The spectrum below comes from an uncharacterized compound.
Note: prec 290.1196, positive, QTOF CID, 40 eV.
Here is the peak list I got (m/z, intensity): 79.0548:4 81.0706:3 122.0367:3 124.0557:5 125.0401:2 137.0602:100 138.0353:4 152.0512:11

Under [M+H]+, neutral M equals 290.1196 - 1.0073 = 289.1123 Da.
Of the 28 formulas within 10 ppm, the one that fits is C16H16FNO3 (+3.1 ppm, RDBE 9).
Formulas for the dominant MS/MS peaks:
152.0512 C8H7FNO+, loss of C8H10O2
138.0353 C7H5FNO+, loss of C9H12O2
137.0602 C8H9O2+, loss of C8H8FNO
124.0557 C7H7FN+, loss of C9H10O3
122.0367 C7H6O2+, loss of C9H11FNO
79.0548 C6H7+, loss of C10H10FNO3
Identified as CCc1cc(C)c(C(=O)N2CCOc3ccc(F)cc32)o1 (molecular formula C16H16FNO3).
